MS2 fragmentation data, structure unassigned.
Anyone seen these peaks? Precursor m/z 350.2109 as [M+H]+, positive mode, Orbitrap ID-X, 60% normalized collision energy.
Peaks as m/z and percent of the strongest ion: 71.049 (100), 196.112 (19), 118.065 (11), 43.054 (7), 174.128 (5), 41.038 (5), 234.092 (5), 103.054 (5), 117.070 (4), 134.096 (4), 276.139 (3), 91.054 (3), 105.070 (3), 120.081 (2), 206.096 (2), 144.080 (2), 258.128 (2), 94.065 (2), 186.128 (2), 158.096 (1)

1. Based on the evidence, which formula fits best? C23H27NO2
2. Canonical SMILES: CC1(c2ccccc2)CC(C)(C)N(C(=O)C2CCCO2)c2ccccc21
3. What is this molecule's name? 2,2,4-trimethyl-4-phenyl-1-(tetrahydro-2-furanylcarbonyl)-1,2,3,4-tetrahydroquinoline
